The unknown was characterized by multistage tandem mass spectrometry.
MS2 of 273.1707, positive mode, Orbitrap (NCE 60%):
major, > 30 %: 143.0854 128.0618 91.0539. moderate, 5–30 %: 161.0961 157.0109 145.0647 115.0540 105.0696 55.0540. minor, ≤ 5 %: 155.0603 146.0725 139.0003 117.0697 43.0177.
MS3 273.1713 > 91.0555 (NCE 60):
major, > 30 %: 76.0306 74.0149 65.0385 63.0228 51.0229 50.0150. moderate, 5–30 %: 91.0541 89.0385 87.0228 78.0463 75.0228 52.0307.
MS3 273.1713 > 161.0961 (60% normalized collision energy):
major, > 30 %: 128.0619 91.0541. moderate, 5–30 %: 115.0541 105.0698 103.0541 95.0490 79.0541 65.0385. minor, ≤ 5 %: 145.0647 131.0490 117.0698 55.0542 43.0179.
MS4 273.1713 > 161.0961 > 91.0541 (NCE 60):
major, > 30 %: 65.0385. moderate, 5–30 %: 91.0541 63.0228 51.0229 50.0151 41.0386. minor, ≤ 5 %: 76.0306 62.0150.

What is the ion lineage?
C15H21N4O+ -(C4H8N4)-> C11H13O+
What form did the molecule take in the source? [M+H]+
What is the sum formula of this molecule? C15H20N4O
Please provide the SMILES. CN(Cc1ncn[nH]1)C(=O)c1ccccc1C(C)(C)C
